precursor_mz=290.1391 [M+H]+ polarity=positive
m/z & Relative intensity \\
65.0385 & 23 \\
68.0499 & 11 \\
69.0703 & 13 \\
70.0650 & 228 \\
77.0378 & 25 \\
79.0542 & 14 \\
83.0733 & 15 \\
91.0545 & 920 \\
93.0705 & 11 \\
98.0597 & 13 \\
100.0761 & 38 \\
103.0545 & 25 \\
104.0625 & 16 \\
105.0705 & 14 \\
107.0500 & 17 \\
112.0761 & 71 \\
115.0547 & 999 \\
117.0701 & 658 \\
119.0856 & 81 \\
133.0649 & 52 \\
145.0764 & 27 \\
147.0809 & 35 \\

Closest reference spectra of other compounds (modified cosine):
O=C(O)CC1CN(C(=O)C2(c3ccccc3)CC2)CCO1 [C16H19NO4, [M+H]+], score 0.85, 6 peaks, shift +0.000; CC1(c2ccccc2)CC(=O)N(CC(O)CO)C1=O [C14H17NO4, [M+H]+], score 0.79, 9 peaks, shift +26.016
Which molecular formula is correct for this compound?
C16H19NO4
Exercise: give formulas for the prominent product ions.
133.0649 C9H9O+, 119.0856 C9H11+, 117.0701 C9H9+, 115.0547 C9H7+, 112.0761 C6H10NO+, 100.0761 C5H10NO+, 91.0545 C7H7+, 70.0650 C4H8N+
Structural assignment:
O=C(O)C1CCCN1C(=O)COc1ccc2c(c1)CCC2
Instrument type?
Bruker timsTOF Pro 2
CE:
60 eV
Collision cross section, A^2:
172.7
